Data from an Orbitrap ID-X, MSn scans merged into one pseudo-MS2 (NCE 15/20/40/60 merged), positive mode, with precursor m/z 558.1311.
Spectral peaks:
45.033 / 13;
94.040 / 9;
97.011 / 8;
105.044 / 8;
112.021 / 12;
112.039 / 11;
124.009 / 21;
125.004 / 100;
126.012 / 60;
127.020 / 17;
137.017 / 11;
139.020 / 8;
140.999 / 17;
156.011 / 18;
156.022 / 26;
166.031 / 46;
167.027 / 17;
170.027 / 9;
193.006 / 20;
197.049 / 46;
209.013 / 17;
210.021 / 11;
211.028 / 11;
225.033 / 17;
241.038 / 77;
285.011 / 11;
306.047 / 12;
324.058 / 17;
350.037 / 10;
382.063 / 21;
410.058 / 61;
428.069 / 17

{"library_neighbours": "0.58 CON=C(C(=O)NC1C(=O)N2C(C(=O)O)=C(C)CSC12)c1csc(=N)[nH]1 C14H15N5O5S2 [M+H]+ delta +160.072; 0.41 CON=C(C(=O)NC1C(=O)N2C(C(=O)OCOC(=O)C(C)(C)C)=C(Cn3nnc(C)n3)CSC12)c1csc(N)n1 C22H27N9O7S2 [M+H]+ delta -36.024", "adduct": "[M+H]+", "formula": "C21H27N5O9S2", "precursor_ion": "C21H28N5O9S2+", "fragments": "410.058 C15H16N5O5S2+, 241.038 C8H9N4O3S+, 125.004 C4H3N3S+", "class": "Organoheterocyclic compounds > Lactams > Beta lactams", "smiles": "COCC1=C(C(=O)OC(C)OC(=O)OC(C)C)N2C(=O)C(NC(=O)C(=NOC)c3csc(N)n3)C2SC1", "name": "cefpodoxime proxetil"}
